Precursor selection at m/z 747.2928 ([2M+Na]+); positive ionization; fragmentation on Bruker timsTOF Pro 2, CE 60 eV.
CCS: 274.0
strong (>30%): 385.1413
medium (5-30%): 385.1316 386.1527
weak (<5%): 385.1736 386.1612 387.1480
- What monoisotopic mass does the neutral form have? 362.1525
- Molecular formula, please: C16H22N6O2S
- What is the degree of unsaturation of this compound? 9
